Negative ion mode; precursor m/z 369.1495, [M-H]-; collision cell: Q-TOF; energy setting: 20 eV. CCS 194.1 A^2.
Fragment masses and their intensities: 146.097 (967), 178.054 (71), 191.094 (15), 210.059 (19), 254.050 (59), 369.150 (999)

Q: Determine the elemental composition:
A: C17H26N2O5S
Q: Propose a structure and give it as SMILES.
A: CCC(Cc1ccc(NS(=O)(=O)N2CCC(OC)CC2)cc1)C(=O)O
